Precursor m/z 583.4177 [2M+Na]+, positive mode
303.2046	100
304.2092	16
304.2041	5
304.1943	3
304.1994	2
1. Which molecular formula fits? C16H28N2O2
2. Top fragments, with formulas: 303.2046 C16H28N2NaO2+
3. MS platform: Bruker timsTOF Pro 2
4. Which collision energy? stepped 20/40/60 eV
5. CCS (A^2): 243.8
